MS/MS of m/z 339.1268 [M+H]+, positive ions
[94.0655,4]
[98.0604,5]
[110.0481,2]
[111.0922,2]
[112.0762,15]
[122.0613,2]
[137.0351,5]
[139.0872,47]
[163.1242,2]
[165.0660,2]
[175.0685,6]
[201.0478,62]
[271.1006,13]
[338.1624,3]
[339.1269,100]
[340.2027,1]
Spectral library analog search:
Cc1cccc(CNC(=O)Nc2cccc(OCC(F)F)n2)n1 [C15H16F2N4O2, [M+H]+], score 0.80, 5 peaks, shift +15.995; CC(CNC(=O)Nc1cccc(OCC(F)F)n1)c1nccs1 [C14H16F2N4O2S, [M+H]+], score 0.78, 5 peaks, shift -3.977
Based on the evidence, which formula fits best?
C15H16F2N4O3
Assigned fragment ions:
271.1006 C11H13F2N4O2+; 201.0478 C8H7F2N2O2+; 175.0685 C7H9F2N2O+; 137.0351 C6H5N2O2+; 94.0655 C6H8N+
Best-matching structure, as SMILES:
c1ccnc(OCC(F)F)c1NC(=O)Nc1c(C)noc1C1CC1
Molecule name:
3-(5-cyclopropyl-3-methyl-1,2-oxazol-4-yl)-1-[2-(2,2-difluoroethoxy)pyridin-3-yl]urea
Instrument:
Bruker timsTOF Pro 2
Collision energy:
20 eV
CCS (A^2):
175.5
